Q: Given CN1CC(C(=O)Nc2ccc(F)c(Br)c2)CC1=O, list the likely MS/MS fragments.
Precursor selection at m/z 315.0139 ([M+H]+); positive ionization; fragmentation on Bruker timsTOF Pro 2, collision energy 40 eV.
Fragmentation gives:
      Mass     I(rel)
---------------------
    68.048       0.02
    70.028       0.03
    70.065       0.16
    71.031       0.03
    91.055       0.04
    91.060       0.03
    98.061       1.00
   111.047       0.03
   111.051       0.02
   117.070       0.13
   118.042       0.03
   163.042       0.03
   179.052       0.04
   179.071       0.03
   189.950       0.03
   189.966       0.03
